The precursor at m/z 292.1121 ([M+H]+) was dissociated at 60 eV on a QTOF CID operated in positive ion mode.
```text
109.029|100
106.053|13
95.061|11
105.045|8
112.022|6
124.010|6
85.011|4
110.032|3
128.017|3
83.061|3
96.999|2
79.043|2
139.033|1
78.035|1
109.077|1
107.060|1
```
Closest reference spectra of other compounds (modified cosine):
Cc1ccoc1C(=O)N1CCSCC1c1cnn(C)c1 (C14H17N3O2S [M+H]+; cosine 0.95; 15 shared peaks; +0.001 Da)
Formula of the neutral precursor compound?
C14H17N3O2S
Can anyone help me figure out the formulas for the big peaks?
128.017 C5H6NOS+, 124.010 C5H4N2S+, 112.022 C5H6NS+, 109.029 C6H5O2+, 106.053 C6H6N2+, 105.045 C6H5N2+, 95.061 C5H7N2+, 85.011 C4H5S+
Q: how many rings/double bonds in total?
8
What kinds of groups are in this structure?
amide, thioether, furan, pyrazole
Suggested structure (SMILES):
Cc1ccc(C(=O)N2CCSCC2c2cnn(C)c2)o1
Compound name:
3-(1-methyl-1H-pyrazol-4-yl)-4-(5-methylfuran-2-carbonyl)thiomorpholine
